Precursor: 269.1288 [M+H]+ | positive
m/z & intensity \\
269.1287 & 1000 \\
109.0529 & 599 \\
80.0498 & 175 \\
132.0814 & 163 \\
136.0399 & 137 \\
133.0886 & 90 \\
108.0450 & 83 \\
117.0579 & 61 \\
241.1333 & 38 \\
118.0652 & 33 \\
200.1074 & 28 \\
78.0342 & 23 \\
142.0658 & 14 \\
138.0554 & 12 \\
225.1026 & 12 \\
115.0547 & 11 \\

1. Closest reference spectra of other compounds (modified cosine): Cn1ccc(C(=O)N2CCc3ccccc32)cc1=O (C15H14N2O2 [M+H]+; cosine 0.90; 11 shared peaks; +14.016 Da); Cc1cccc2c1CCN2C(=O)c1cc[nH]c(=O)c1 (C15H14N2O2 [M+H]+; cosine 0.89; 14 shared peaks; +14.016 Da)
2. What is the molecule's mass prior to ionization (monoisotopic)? 268.1212
3. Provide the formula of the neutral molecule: C16H16N2O2
4. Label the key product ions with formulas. 132.0814 C9H10N+, 109.0529 C6H7NO+, 80.0498 C5H6N+
5. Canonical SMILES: Cc1cccc2c1CCN2C(=O)c1ccn(C)c(=O)c1
6. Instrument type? Bruker timsTOF Pro 2
7. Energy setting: stepped 20/40/60 eV
8. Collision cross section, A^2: 166.4
